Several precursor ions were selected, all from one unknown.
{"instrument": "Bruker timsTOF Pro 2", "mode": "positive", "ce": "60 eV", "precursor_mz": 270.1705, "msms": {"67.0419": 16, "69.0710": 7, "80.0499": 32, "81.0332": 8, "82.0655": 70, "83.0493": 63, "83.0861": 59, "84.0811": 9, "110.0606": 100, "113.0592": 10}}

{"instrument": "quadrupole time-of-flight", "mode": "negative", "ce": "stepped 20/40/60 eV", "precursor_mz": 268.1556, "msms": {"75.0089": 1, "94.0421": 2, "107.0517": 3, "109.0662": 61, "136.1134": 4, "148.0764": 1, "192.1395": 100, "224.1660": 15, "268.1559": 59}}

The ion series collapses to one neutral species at 269.1632 from 270.1705 as [M+H]+; 269.1629 from 268.1556 as [M-H]-.
Formula: C14H23NO4
Fragments: from the [M-H]- precursor, 224.1660 C13H22NO2-; 192.1395 C12H18NO-; 136.1134 C9H14N-; 109.0662 C7H9O-
Smiles: C=C(C)CC(C)C(=O)N1CCC(COC)(C(=O)O)C1
Name: 1-(2,4-dimethylpent-4-enoyl)-3-(methoxymethyl)pyrrolidine-3-carboxylic acid
